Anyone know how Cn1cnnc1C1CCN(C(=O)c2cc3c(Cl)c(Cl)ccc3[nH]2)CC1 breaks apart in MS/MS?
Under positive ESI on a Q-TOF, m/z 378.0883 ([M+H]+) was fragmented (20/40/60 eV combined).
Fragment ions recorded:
82.0653 9
150.1032 27
156.9612 17
167.1297 100
183.9721 13
193.1090 93
211.9672 27
378.0890 73
